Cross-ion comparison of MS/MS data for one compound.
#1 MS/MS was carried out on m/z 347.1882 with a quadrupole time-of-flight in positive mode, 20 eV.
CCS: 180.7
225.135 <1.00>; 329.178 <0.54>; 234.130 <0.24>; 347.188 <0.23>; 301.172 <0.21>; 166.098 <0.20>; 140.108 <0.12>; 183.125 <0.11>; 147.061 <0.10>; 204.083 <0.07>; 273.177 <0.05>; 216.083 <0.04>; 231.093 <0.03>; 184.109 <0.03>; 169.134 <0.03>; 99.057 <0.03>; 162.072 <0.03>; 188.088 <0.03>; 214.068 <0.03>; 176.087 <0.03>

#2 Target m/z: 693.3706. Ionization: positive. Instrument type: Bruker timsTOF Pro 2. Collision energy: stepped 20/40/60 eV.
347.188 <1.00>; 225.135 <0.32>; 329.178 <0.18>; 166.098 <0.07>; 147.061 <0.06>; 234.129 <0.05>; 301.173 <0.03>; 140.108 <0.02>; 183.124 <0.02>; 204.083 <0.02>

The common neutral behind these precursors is 346.1809 from 347.1882 as [M+H]+, 346.1817 from 693.3706 as [2M+H]+.
{"formula": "C18H23FN4O2", "fragments": "from the [2M+H]+ precursor, 347.188 C18H24FN4O2+, 225.135 C10H17N4O2+, 166.098 C8H12N3O+, 147.061 C10H8F+", "smiles": "N1(C(=O)c2cn(CCC(C)C)nn2)CC(O)CC1c1cccc(F)c1"}
